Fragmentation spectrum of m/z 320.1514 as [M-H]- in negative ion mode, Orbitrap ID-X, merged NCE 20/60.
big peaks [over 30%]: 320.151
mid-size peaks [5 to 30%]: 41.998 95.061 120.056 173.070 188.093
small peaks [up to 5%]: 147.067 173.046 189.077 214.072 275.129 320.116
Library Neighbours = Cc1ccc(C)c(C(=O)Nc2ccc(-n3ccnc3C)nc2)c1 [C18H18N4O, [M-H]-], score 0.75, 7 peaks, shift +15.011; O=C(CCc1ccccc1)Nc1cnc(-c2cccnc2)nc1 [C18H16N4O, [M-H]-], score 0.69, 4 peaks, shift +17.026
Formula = C18H19N5O
Diagnostic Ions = 41.998 = cyanate
Groups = amide; benzene ring; pyrazole; pyrimidine
Smiles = Cc1ccc(C)c(C(=O)Nc2cnc(-n3nc(C)cc3C)nc2)c1
